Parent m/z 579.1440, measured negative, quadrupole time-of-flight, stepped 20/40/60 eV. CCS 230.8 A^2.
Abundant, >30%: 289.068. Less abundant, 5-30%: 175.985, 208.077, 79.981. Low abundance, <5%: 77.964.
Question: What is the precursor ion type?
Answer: [2M-H]-
Question: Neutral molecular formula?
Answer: C11H18N2O3S2
Question: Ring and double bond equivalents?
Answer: 4
Question: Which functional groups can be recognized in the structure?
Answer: amide; sulfonamide; thiophene
Question: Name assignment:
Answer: 3-methyl-N-[2-(5-sulfamoylthiophen-2-yl)ethyl]butanamide
Question: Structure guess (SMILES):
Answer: S(N)(=O)(=O)c1ccc(CCNC(=O)CC(C)C)s1
